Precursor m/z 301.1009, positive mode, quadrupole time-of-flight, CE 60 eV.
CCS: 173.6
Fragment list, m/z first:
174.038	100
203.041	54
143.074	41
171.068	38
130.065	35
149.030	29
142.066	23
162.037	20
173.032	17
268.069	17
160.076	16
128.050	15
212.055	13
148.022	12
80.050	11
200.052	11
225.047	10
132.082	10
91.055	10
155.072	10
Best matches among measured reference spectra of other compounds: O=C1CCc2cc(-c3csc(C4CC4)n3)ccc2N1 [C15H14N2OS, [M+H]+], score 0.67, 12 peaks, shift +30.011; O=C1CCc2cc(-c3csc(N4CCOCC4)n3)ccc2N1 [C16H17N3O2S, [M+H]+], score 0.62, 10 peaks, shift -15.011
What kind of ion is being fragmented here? [M+H]+
Neutral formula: C16H16N2O2S
Which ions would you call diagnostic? 91.055 = benzyl/tropylium
Suggested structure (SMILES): O=C1CCc2cc(-c3csc(C4CCCO4)n3)ccc2N1
